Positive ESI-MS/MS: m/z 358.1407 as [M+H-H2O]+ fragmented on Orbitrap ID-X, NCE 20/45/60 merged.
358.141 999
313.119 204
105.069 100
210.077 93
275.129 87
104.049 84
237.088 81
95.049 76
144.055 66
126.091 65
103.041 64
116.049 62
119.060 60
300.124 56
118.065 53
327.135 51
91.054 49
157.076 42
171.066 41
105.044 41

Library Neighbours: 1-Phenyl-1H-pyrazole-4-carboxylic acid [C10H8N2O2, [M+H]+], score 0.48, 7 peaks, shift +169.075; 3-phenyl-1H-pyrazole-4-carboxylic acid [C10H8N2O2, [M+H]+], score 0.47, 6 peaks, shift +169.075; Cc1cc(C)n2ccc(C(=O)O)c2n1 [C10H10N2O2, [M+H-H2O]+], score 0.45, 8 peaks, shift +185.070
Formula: C19H17N7O2
Fragments: 210.077 C11H8N5+; 105.069 C8H9+; 104.049 C7H6N+
Smiles: Cc1ccc(Nc2nc3nonc3nc2NNC(=O)c2ccccc2)cc1C
